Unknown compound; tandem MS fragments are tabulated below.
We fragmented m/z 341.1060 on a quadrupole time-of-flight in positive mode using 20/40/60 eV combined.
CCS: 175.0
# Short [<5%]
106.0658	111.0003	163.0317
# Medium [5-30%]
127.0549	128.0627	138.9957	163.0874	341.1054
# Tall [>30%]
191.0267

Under [M+H]+, neutral M equals 341.1060 - 1.0073 = 340.0987 Da.
Mass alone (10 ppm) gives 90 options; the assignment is C19H17ClN2O2, error +2.6 ppm, RDBE 12.
Which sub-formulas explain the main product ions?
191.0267 C11H8ClO+, loss of C8H10N2O
163.0874 C9H11N2O+, loss of C10H7ClO
128.0627 C10H8+, loss of C9H10ClN2O2
127.0549 C10H7+, loss of C9H11ClN2O2
The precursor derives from 3-({[5-(2-chlorophenyl)furan-2-yl]methyl}amino)-N-methylbenzamide (C19H17ClN2O2), SMILES CNC(=O)c1cccc(NCc2ccc(-c3ccccc3Cl)o2)c1.
